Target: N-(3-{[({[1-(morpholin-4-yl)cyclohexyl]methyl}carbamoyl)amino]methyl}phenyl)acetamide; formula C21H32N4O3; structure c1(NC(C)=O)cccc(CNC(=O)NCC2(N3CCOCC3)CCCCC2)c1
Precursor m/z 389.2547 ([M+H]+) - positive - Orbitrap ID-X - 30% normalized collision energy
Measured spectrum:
<peaks>
88.0754|31
95.0852|20
112.1117|100
148.0755|57
149.0593|8
149.0708|53
165.1021|64
166.0862|21
191.0814|71
199.1801|6
208.1081|45
225.1599|4
302.1871|37
389.2547|5
</peaks>
